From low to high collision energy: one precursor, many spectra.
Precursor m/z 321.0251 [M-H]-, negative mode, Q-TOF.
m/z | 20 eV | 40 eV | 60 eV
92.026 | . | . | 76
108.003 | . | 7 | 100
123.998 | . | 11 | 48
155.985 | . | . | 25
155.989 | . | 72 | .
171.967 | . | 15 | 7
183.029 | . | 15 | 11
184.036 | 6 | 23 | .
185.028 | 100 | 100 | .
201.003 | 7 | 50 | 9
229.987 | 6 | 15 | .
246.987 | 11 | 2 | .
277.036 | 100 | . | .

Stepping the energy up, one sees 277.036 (C14H13O2S2-) lose its lead to 108.003 (C6H4S-).
{"formula": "C15H14O4S2", "smiles": "c1cccc(Sc2ccc(S(=O)(=O)CC)cc2)c1C(=O)O"}
